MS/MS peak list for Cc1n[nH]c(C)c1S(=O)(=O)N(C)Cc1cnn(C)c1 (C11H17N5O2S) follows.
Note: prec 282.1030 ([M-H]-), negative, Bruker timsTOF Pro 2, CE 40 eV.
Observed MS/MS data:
94.0543 999 C5H6N2-
158.0157 452
110.0490 250
CCS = 157.7
